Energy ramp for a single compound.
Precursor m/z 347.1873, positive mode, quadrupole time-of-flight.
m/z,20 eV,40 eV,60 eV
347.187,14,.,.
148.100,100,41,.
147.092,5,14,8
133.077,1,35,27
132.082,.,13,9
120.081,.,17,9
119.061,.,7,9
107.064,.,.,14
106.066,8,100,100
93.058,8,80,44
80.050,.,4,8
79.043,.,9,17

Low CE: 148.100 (C9H12N2+) most intense. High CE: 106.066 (C7H8N+) most intense.
What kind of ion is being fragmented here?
[M+H]+
What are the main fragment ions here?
148.100 C9H12N2+; 147.092 C9H11N2+; 133.077 C8H9N2+; 132.082 C9H10N+; 120.081 C8H10N+; 106.066 C7H8N+; 93.058 C6H7N+; 79.043 C5H5N+
Neutral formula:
C21H22N4O
Which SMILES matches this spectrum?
C(#N)c1ccc(N2CCCC(N(Cc3ccncc3)C3CC3)C2=O)cc1
